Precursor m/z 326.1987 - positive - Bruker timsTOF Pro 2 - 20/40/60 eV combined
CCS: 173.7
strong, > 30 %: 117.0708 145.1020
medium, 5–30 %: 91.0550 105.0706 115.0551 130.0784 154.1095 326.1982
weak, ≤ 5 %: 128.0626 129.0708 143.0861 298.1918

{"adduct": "[M+H]+", "formula": "C18H23N5O", "smiles": "c1ccc(C)c(C2(C(=O)N3CCCC(c4nnn[nH]4)C3)CCC2)c1"}
